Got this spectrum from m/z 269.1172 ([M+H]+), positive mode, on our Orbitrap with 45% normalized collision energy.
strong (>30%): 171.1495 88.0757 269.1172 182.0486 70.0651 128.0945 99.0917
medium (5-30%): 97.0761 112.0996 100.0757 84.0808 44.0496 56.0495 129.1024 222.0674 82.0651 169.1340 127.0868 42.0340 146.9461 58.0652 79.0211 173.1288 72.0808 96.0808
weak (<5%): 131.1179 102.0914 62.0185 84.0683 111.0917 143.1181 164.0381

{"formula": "C9H20N2O5S", "name": "HEPPSO", "smiles": "O=S(=O)(O)CC(O)CN1CCN(CCO)CC1"}
